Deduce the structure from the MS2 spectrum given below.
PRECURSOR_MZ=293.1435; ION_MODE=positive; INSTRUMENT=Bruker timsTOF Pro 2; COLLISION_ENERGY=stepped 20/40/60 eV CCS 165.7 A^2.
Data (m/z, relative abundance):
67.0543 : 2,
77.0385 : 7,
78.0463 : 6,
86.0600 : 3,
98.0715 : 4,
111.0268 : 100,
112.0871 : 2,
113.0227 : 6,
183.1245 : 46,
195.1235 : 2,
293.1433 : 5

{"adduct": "[M+H]+", "neutral_mass": "292.1358", "precursor_ion": "C14H21N4OS+", "formula": "C14H20N4OS", "rdbe": "7", "groups": "tertiary amine, morpholine, thiophene", "smiles": "CCn1cnnc1C1CN(Cc2ccc(C)s2)CCO1"}
